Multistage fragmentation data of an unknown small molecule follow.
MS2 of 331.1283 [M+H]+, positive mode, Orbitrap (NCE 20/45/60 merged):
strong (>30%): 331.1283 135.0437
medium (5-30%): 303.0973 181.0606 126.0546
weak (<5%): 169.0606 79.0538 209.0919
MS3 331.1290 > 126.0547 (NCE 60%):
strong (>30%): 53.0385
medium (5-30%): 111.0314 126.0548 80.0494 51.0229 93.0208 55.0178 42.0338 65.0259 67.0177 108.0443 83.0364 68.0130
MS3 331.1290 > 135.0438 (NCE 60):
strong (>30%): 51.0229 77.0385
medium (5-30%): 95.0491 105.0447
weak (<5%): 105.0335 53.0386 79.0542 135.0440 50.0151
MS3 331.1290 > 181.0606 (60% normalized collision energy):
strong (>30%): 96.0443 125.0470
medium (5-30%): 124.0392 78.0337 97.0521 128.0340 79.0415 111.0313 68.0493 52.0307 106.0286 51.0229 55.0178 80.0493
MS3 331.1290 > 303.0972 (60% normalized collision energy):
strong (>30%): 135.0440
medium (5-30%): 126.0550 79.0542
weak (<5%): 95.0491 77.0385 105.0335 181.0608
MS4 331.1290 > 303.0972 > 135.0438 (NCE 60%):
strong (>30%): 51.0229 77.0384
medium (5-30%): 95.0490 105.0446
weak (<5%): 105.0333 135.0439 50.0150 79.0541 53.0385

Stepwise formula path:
C17H19N2O5+ -(C11H11NO3)-> C6H8NO2+
C17H19N2O5+ -(C9H12N2O3)-> C8H7O2+
C17H19N2O5+ -(C9H10O2)-> C8H9N2O3+
C17H19N2O5+ -(C2H4)-> C15H15N2O5+ -(C7H8N2O3)-> C8H7O2+
Formula	C17H18N2O5
Smiles	CCOc1cn(C)c(C(=O)NCc2ccc3c(c2)OCO3)cc1=O
